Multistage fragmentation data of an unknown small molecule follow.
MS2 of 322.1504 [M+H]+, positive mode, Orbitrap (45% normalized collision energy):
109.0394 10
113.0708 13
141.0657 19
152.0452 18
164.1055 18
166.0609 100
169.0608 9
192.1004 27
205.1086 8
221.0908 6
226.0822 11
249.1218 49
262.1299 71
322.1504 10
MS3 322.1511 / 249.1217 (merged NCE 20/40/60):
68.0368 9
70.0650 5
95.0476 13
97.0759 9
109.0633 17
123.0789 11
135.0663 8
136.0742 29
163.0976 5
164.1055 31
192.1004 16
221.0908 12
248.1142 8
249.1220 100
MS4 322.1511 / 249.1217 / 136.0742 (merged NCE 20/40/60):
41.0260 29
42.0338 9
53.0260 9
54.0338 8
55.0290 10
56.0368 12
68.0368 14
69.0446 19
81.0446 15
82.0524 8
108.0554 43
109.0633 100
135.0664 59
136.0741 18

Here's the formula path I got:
C14H20N5O4+, minus C3H5O2 gives C11H15N5O2+, minus C5H7NO2 gives C6H8N4+
1. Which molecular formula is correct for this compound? C14H19N5O4
2. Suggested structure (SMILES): COC(=O)Cn1c(N2CCCC2)nc2c1c(=O)n(C)c(=O)n2C
